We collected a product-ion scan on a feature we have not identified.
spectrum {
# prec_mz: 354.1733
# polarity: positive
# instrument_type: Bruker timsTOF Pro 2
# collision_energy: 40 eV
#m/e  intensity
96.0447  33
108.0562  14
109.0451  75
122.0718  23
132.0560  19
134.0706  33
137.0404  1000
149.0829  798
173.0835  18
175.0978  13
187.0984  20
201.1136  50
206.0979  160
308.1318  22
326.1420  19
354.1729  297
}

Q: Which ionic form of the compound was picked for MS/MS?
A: [M+H]+
Q: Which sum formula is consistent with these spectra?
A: C19H20FN5O
Q: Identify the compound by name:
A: 1-(4-fluoro-3-methylbenzoyl)-N-{2-methylimidazo[1,2-b]pyridazin-6-yl}pyrrolidin-3-amine
Q: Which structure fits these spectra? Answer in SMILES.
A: O=C(c1ccc(F)c(C)c1)N1CCC(Nc2ccc3nc(C)cn3n2)C1
